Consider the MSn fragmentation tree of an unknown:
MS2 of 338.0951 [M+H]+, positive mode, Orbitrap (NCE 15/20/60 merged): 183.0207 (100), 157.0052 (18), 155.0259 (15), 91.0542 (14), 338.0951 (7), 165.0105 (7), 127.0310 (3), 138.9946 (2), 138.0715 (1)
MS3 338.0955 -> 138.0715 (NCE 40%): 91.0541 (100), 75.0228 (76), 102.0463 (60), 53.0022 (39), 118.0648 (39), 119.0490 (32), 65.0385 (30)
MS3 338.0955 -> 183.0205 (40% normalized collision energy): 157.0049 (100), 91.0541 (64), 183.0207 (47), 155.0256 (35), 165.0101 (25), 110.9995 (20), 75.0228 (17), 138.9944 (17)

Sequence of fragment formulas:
C17H18ClFNO3+ -(C9H9ClO3)-> C8H9FN+
C17H18ClFNO3+ -(C8H10FNO)-> C9H8ClO2+
Assigned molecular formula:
C17H17ClFNO3
What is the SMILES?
OC(CNCc1cc(Cl)c2c(c1)OCCO2)c1ccccc1F
